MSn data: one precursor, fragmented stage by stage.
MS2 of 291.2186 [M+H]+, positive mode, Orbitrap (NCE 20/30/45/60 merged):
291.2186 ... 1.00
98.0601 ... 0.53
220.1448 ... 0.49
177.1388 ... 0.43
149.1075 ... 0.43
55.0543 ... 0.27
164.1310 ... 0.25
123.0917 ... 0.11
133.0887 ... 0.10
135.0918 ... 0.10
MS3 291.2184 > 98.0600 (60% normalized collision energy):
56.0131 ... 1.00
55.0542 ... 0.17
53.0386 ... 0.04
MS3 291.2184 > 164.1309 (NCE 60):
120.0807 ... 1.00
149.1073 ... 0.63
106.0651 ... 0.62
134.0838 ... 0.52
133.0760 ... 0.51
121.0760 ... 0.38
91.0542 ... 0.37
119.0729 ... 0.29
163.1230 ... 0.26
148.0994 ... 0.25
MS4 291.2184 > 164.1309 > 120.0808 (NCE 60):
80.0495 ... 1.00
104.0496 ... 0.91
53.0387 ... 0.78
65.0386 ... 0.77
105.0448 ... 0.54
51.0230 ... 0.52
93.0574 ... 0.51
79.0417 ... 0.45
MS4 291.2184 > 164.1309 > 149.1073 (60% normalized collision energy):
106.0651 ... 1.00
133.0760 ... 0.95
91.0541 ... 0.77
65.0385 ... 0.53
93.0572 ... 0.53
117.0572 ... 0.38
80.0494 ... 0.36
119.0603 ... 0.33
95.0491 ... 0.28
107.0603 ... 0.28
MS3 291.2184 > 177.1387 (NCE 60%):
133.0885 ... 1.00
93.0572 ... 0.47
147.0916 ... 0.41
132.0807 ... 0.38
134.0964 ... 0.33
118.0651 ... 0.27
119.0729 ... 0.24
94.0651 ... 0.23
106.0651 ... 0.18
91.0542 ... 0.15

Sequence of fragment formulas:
C16H27N4O+ -(C11H19N3)-> C5H8NO+
C16H27N4O+ -(C6H11N2O)-> C10H16N2+ -(C2H6N)-> C8H10N+
C16H27N4O+ -(C6H11N2O)-> C10H16N2+ -(CH3)-> C9H13N2+
C16H27N4O+ -(C5H10N2O)-> C11H17N2+
Molecular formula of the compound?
C16H26N4O
Annotated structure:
C1CCCN1C(=O)NCC(C)(C)c1ccc(N(C)C)nc1
